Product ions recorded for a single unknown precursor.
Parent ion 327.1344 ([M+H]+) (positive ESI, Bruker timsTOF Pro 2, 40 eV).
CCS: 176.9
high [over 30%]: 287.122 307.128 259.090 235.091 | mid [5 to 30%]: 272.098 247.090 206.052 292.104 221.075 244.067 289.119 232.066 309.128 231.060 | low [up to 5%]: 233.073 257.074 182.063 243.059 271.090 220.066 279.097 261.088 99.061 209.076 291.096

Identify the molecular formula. C16H20F2N2OS. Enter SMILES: c1c(C(C)(C)C)sc2nc(C3CCCC(F)(F)C3)[nH]c(=O)c12.
